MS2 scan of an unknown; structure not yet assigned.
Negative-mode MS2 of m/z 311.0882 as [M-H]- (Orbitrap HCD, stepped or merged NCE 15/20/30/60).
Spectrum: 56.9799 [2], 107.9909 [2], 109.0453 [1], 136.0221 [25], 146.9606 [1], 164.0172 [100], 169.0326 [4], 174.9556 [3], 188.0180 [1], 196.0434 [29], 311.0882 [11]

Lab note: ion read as [M-H]-, so M = 311.0882 + 1.0073 = 312.0955 Da.
There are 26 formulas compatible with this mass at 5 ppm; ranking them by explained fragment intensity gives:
C14H20N2O2S2 -3.7 ppm, 98%
C14H17FN2O3S +3.5 ppm, 97%
C9H21ClN6S2 -0.9 ppm, 80%
Tie-break: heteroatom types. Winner C14H20N2O2S2 (-3.7 ppm, RDBE 6); runner-up C14H17FN2O3S needs more element kinds.
Explaining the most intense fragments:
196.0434 C9H10NO2S-, loss of C5H9NS
174.9556 C8HNS2-, loss of C6H18NO2
169.0326 C8H9O2S-, loss of C6H10N2S
164.0172 C8H6NOS-, loss of C6H13NOS
136.0221 C7H6NS-, loss of C7H13NO2S
This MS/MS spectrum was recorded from c1(C(=O)OC)c(NC(=S)NCCCC)sc2c1CCC2, which has the formula C14H20N2O2S2.
Positional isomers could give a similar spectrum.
